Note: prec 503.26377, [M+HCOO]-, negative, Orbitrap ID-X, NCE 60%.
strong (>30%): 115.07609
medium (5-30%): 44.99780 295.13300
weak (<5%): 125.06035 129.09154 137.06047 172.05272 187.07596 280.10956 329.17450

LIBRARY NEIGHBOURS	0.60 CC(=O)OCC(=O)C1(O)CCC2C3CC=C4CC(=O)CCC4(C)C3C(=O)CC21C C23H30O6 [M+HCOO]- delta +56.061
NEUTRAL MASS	458.2668
CANDIDATE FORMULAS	C27H38O6 (-2.8 ppm), C22H42Cl2F2N2O (+2.9 ppm), C23H34N6O4 (+3.1 ppm), C19H38F3N4O3P (+4.8 ppm); 56 CHNOPSFCl formulas within 5 ppm
FORMULA	C27H38O6
SMILES	O(CC(=O)C1(O)CCC2C3CCC4=CC(=O)C=CC4(C)C3C(O)CC21C)C(=O)CC(C)(C)C
NAME	prednisolone tebutate
